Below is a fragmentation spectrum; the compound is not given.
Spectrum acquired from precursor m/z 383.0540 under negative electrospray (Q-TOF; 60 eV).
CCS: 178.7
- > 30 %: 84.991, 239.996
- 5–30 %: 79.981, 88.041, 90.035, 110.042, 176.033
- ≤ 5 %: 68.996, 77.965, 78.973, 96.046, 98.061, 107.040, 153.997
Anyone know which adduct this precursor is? [M-H]-. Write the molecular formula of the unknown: C13H15F3N2O6S. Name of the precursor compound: (2S)-2-{3-[4-(trifluoromethoxy)benzenesulfonamido]propanamido}propanoic acid. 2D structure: c1(S(=O)(=O)NCCC(=O)NC(C)C(=O)O)ccc(OC(F)(F)F)cc1.
